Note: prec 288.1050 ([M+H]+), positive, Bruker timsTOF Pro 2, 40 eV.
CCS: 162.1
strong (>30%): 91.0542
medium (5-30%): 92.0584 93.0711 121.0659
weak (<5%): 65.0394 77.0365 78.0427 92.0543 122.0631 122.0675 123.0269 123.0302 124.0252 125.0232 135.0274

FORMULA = C16H17NO2S
SMILES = COc1ccccc1CNC(=O)CSc1ccccc1
